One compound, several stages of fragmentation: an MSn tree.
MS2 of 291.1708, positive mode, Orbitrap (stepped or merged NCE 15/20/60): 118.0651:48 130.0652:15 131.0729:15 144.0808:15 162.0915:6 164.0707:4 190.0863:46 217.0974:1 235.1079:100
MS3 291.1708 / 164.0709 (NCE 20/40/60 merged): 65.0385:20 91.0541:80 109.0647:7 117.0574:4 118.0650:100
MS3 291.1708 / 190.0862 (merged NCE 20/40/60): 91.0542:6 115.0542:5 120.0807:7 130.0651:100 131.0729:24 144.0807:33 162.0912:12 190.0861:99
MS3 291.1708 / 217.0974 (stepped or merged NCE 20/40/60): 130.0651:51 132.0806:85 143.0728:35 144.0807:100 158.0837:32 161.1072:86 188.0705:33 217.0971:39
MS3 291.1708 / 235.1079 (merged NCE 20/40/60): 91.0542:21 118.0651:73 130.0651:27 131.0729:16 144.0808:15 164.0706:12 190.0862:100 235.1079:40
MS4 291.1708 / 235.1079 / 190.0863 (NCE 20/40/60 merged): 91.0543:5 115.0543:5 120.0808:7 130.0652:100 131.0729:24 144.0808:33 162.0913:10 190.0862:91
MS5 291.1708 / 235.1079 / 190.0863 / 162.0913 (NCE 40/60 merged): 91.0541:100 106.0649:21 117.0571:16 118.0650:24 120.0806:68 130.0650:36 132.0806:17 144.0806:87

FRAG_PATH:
C16H23N2O3+, minus C7H13NO gives C9H10NO2+
C16H23N2O3+, minus C5H11NO gives C11H12NO2+
C16H23N2O3+, minus C4H10O gives C12H13N2O2+
C16H23N2O3+, minus C4H8 gives C12H15N2O3+, minus CH3NO gives C11H12NO2+, minus CO gives C10H12NO+
Adduct: [M+H]+. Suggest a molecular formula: C16H22N2O3. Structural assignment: CC(C)(C)OC(=O)CN1C(=O)C(N)CCc2ccccc21.
